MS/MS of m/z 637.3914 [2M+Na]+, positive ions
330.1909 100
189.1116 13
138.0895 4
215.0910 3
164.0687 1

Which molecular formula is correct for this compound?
C15H25N5O2
Substructures:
alcohol; urea; pyrimidine
Structural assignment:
Cc1cc(CNC(=O)NCCC2(O)CCC2)nc(N(C)C)n1
MS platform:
Bruker timsTOF Pro 2
Collision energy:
stepped 20/40/60 eV
CCS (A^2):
250.2
